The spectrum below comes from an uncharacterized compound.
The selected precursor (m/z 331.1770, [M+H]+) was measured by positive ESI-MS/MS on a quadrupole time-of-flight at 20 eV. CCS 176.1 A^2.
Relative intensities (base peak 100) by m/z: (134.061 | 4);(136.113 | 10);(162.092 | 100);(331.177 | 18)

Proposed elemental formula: C17H22N4O3. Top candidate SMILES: O=C(NC1COCC1Oc1cn[nH]c1)c1ccn(C)c1C1CCC1.
